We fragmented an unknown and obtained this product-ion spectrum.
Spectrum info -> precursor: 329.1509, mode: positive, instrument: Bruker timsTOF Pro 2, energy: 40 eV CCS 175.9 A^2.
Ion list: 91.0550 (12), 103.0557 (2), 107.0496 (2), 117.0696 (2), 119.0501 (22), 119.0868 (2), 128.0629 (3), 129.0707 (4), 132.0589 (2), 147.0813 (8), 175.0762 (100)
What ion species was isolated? [M+H]+. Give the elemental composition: C18H20N2O4. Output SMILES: O=C1CC(N(C(=O)c2cccc(C3CCOC3)c2)C2CC2)C(=O)N1.
